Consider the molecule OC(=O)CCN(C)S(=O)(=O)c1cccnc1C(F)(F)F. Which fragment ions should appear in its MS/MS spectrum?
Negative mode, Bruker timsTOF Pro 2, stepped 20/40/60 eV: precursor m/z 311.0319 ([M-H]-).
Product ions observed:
TALL: 239.0099. MEDIUM: 135.0359, 146.0224 [C6H3F3N-], 175.0492.
